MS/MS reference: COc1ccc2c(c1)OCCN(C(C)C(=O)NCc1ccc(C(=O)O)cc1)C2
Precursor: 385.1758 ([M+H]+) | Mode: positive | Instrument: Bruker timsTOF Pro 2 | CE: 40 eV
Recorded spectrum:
70.066 15 [C4H8N+] / 83.061 18 [C4H7N2+] /
86.061 26 [C4H8NO+] / 105.070 14 [C8H9+] /
107.049 15 [C7H7O+] / 135.044 100 [C8H7O2+] /
135.081 15 [C9H11O+] / 137.060 12 [C8H9O2+] /
163.076 31 [C10H11O2+] / 165.091 16 [C10H13O2+] /
178.087 20 [C10H12NO2+] / 206.118 42 [C12H16NO2+]
CCS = 196.9
